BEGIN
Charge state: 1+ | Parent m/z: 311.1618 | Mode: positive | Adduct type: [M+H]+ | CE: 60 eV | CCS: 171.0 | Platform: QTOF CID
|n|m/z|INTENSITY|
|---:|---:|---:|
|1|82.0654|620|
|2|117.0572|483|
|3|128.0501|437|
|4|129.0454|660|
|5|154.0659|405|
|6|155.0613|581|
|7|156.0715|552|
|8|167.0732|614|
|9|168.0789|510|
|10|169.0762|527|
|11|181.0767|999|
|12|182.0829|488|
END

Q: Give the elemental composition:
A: C16H18N6O
Q: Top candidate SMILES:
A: Cc1nnc2c3ccccc3c(N(C)C3CC(C(N)=O)C3)nn12
